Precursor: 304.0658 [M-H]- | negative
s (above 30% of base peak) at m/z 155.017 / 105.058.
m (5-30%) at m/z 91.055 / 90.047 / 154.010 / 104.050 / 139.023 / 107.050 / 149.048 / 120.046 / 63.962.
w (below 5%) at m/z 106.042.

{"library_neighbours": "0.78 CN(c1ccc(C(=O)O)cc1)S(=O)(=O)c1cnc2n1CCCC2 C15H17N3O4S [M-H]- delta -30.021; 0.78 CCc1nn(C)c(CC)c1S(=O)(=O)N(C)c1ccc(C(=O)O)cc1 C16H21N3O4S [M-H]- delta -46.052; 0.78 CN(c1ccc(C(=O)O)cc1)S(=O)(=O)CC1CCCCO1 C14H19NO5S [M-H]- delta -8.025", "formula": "C15H15NO4S", "precursor_ion": "C15H14NO4S-", "smiles": "Cc1ccc(S(=O)(=O)N(C)c2ccc(C(=O)O)cc2)cc1", "instrument": "Bruker timsTOF Pro 2", "collision_energy": "40 eV", "ccs": "175.4"}
